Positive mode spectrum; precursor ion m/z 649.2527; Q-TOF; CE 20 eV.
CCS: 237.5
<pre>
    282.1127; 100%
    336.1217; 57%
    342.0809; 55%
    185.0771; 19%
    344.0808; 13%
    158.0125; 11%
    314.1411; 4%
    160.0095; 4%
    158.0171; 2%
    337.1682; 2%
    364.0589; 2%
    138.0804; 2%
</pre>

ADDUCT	[2M+Na]+
FORMULA	C18H19NO4
GROUPS	ester; amide; methoxy; benzene ring
NAME	methyl 3-{[3-(1-methoxyethyl)phenyl]carbamoyl}benzoate
SMILES	COC(=O)c1cccc(C(=O)Nc2cccc(C(C)OC)c2)c1
